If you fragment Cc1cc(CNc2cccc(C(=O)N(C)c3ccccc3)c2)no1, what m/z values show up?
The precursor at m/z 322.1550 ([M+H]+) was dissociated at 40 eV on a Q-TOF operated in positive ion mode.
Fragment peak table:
- over 30%: 172.064	132.045	144.069	215.082	239.119	145.077	106.066	134.061	187.088
- 5 to 30%: 159.092	120.045	92.051
CCS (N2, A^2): 175.2
